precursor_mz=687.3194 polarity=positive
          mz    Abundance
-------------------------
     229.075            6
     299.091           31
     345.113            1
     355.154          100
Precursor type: [2M+Na]+. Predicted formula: C17H21FN4O2. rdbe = 9. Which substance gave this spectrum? 1-(3-{[(3-tert-butyl-1,2,4-oxadiazol-5-yl)methyl]amino}-4-fluorophenyl)pyrrolidin-2-one. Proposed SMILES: CC(C)(C)c1noc(CNc2cc(N3CCCC3=O)ccc2F)n1. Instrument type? Bruker timsTOF Pro 2. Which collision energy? stepped 20/40/60 eV. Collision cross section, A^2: 247.7.
